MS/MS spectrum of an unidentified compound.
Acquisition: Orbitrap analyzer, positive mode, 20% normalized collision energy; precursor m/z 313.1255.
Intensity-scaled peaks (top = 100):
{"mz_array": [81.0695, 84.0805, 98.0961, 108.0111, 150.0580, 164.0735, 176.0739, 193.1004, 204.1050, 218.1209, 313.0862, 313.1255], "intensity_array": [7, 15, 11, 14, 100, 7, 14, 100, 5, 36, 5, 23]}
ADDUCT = [M+H]+
FORMULA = C11H24N2O4S2
SMILES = CCCCS(=O)(=O)N1CCCCC1CNS(C)(=O)=O
